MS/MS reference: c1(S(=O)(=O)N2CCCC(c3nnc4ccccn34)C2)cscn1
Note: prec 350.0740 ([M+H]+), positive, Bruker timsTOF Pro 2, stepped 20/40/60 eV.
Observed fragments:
'120.055','16' | '121.063','5' | '145.065','6' | '146.072','17' | '158.073','6' | '172.088','13' | '186.105','8' | '350.074','100'
CCS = 172.1
